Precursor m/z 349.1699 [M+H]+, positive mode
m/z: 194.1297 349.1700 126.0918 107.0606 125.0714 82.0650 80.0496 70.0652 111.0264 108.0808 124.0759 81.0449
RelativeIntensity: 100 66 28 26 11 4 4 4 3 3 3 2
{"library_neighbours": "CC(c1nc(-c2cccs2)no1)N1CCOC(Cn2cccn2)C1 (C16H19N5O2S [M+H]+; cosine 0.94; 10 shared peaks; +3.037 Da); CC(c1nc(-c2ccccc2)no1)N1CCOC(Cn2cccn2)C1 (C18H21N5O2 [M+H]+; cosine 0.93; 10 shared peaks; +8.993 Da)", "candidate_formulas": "C17H24N4O2S (+1.8 ppm), C16H26ClF5 (-4.9 ppm), C17H21FN4O3 (+8.2 ppm); 58 CHNOPSFCl formulas within 10 ppm", "formula": "C17H24N4O2S", "precursor_ion": "C17H25N4O2S+", "fragments": "194.1297 C10H16N3O+, 126.0918 C7H12NO+, 125.0714 C6H9N2O+, 111.0264 C6H7S+, 107.0606 C6H7N2+, 82.0650 C5H8N+, 80.0496 C5H6N+, 70.0652 C4H8N+", "rdbe": "8", "smiles": "c1ccc(CCNC(=O)C(C)N2CCOC(Cn3cccn3)C2)s1", "instrument": "Bruker timsTOF Pro 2", "collision_energy": "stepped 20/40/60 eV", "ccs": "178.7"}
